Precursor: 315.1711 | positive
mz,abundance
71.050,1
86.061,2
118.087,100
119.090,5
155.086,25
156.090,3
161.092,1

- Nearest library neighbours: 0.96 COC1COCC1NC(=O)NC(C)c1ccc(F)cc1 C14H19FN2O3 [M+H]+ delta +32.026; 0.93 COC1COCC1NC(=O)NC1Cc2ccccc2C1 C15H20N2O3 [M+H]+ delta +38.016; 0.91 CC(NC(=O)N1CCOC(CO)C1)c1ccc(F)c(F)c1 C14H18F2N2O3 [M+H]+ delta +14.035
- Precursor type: [M+H]+
- Neutral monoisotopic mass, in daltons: 314.1630
- Which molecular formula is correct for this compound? C18H22N2O3
- Composition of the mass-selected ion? C18H23N2O3+
- Tentative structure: COC1COCC1NC(=O)NC(C)c1cccc2ccccc12
- MS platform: Bruker timsTOF Pro 2
- Energy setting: 20 eV
- Collision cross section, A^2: 253.8
